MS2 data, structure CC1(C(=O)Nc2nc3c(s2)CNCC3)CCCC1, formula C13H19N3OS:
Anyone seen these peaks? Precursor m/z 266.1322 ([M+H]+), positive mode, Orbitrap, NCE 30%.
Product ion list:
83.0854|1.00,
237.1059|0.49,
55.0542|0.05,
266.1326|0.02,
139.0324|0.02
